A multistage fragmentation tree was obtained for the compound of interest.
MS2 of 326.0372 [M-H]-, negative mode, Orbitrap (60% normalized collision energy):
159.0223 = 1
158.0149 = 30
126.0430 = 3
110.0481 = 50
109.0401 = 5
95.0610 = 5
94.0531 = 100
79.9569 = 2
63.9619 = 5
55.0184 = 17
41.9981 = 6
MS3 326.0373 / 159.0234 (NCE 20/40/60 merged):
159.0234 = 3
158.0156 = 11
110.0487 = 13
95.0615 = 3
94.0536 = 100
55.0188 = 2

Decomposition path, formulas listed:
C13H13ClN3O3S-, minus C8H6ClNO gives C5H7N2O2S-
- Which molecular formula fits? C13H14ClN3O3S
- 2D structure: Cc1n[nH]c(C)c1S(=O)(=O)N1CCOc2ccc(Cl)cc21
